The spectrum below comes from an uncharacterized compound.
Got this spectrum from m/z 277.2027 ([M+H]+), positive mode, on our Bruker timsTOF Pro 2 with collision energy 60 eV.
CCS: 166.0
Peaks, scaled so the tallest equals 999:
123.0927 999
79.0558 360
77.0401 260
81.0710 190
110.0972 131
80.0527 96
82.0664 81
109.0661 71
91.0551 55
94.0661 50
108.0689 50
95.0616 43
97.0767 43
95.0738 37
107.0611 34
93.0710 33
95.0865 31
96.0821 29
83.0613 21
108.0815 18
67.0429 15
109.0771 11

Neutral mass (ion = [M+H]+): 277.2027 - 1.0073 = 276.1954 Da.
7 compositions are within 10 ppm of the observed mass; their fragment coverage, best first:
C15H24N4O +1.5 ppm, 56%
C8H21FN10 +7.1 ppm, 52%
C12H25FN4O2 -2.6 ppm, 33%
C15H24N4O accounts for the largest share of fragment intensity and is selected (+1.5 ppm, RDBE 6).
Formulas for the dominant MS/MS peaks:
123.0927 C7H11N2+, loss of C8H14N2O
110.0972 C7H12N+, loss of C8H13N3O
81.0710 C6H9+, loss of C9H16N4O
79.0558 C6H7+, loss of C9H18N4O
77.0401 C6H5+, loss of C9H20N4O
The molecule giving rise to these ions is Cc1cc(CCNC(=O)C2NCC23CCCC3)nn1C (C15H24N4O).
